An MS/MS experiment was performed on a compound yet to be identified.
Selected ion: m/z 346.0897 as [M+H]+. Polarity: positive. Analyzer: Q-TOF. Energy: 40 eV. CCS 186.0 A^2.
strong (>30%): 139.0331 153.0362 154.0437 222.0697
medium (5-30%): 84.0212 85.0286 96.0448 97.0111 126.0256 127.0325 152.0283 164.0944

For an [M+H]+ ion, the uncharged species has mass 346.0897 - 1.0073 = 345.0824 Da.
91 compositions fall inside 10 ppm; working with C13H19N3O4S2 (+2.1 ppm; RDBE 6).
Sub-formulas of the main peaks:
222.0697 C10H12N3OS+, loss of C3H8O3S
154.0437 C6H8N3S+, loss of C7H12O4S
152.0283 C6H6N3S+, loss of C7H14O4S
139.0331 C6H7N2S+, loss of C7H13NO4S
127.0325 C5H7N2S+, loss of C8H13NO4S
126.0256 C5H6N2S+, loss of C8H14NO4S
85.0286 C4H5O2+, loss of C9H15N3O2S2
Q: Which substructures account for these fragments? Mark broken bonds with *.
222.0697 *Nc1nc2c(s1)CN(C(=O)C1CC1*)CC2
154.0437 *Nc1nc2c(s1)CN(*)CC2
152.0283 *Nc1nc2c(s1)CN(*)CC2
139.0331 *c1nc2c(s1)CN(*)CC2
The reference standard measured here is N-[5-(2-ethoxycyclopropanecarbonyl)-4H,5H,6H,7H-[1,3]thiazolo[5,4-c]pyridin-2-yl]methanesulfonamide, C13H19N3O4S2, CCOC1CC1C(=O)N1CCc2nc(NS(C)(=O)=O)sc2C1.
